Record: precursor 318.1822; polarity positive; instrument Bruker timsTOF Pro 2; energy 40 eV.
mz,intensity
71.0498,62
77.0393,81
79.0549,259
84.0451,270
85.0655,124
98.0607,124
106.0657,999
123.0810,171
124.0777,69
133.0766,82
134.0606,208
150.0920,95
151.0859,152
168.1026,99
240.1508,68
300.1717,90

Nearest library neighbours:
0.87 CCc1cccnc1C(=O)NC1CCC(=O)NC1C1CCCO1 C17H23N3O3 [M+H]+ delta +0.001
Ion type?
[M+H]+
Which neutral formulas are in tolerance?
C17H23N3O3 (+3.1 ppm), C11H25F2N3O5 (-4.1 ppm), C17H23F4N (-5.5 ppm), C11H24N7O2P (+6.3 ppm), C17H26ClF2N (+8.6 ppm); 23 CHNOPSFCl formulas within 10 ppm
What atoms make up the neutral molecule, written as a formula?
C17H23N3O3
Which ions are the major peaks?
106.0657 C7H8N+; 84.0451 C4H6NO+; 79.0549 C6H7+
Please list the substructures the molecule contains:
amide, lactam, pyridine
Annotation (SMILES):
CCc1cccc(C(=O)NC2CCC(=O)NC2C2CCCO2)n1
